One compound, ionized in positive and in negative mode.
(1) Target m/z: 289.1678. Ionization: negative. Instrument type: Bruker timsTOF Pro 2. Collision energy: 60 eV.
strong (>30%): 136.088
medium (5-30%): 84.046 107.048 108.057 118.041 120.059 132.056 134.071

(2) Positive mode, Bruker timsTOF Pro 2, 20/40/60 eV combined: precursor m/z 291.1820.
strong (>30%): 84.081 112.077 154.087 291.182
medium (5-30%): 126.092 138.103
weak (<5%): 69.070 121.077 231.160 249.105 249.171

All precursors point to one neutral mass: 290.1751 from 289.1678 as [M-H]-, 290.1747 from 291.1820 as [M+H]+.
Q: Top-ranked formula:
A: C15H22N4O2
Q: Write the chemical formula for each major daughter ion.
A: from the [M-H]- precursor, 136.088 C7H10N3-; 134.071 C7H8N3-; 132.056 C7H6N3-; 108.057 C5H6N3-; 84.046 C4H6NO-
Q: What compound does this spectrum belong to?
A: 1-acetyl-N-[3-(propan-2-yl)pyrazin-2-yl]piperidine-3-carboxamide
Q: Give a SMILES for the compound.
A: CC(=O)N1CCCC(C(=O)Nc2nccnc2C(C)C)C1
